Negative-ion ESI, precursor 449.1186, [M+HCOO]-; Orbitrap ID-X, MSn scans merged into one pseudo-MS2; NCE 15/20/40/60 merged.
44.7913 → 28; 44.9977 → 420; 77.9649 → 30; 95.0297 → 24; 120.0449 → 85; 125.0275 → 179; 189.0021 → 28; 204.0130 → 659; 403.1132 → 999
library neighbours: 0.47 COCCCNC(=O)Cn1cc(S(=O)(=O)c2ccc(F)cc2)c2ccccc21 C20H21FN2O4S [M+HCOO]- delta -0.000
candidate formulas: C20H21FN2O4S (-0.5 ppm), C12H25N2O11P (+2.0 ppm), C13H24ClF2N4O4P (+3.0 ppm), C10H22ClF5N6OS (+4.8 ppm); 99 CHNOPSFCl formulas within 5 ppm
formula: C20H21FN2O4S
rdbe: 11
smiles: COc1ccc(F)cc1S(=O)(=O)N1CC2CC(NC(=O)c3ccccc3)C1C2
